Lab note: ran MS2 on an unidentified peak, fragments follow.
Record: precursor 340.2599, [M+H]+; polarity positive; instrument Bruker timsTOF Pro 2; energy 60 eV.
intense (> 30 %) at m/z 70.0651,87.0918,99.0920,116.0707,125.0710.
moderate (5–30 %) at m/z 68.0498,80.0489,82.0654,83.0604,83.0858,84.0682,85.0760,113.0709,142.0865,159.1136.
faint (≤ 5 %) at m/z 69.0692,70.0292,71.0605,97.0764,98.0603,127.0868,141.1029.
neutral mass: 339.2522
precursor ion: C18H34N3O3+
fragments: 159.1136 C7H15N2O2+, 125.0710 C6H9N2O+, 116.0707 C5H10NO2+, 99.0920 C5H11N2+, 87.0918 C4H11N2+, 85.0760 C4H9N2+, 84.0682 C4H8N2+, 70.0651 C4H8N+
formula: C18H33N3O3
rdbe: 4
groups: amide; methoxy; urea; piperazine
smiles: CCC1(CC)CCC(NC(=O)N2CCN(C(=O)COC)CC2)CC1
